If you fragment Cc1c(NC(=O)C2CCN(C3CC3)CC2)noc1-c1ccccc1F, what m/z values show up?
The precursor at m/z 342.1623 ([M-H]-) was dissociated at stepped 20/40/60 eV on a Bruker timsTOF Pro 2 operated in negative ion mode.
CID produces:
+++ [>30%]: m/z 342.1623 [C19H21FN3O2-] 314.1312 [C17H17FN3O2-]
++ [5-30%]: m/z 164.0830 144.0453 [C9H6NO-] 145.0533 191.0635 [C10H8FN2O-] 190.0549 [C10H7FN2O-]
